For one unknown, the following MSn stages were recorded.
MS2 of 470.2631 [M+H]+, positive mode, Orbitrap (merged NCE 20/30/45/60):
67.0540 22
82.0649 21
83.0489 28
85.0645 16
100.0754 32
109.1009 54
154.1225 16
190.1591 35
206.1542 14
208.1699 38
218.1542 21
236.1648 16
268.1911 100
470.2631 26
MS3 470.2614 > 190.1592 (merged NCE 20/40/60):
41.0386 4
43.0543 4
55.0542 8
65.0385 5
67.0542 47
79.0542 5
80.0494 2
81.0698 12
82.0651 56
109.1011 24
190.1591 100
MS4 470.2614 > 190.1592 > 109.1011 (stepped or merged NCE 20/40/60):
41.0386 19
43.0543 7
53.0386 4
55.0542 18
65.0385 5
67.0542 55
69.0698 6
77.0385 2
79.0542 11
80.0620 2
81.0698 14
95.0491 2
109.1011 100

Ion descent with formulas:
C24H35F3N3O3+ -(C11H15F3N2O3)-> C13H20N+ -(C5H7N)-> C8H13+
1. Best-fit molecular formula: C24H34F3N3O3
2. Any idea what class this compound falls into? Amino acids, peptides, and analogues
3. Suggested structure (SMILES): COC1COCCC1NC1CCC(C(=O)N2CCc3ncc(C(F)(F)F)cc3C2)(C(C)C)C1
